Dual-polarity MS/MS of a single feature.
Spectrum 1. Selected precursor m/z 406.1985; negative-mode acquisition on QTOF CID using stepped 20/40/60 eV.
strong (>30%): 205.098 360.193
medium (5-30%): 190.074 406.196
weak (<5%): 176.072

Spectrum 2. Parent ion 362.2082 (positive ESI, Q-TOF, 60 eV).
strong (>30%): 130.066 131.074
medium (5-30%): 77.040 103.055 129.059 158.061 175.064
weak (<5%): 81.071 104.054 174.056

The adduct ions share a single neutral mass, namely 361.2003 from 406.1985 as [M+HCOO]-; 361.2009 from 362.2082 as [M+H]+.
{"formula": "C19H27N3O4", "fragments": "from the [M+H]+ precursor, 175.064 C10H9NO2+, 158.061 C10H8NO+, 131.074 C9H9N+, 130.066 C9H8N+, 103.055 C8H7+", "smiles": "COC(=O)c1ccc(CNC(=O)NC2CCCCC2OC)nc1C1CC1"}
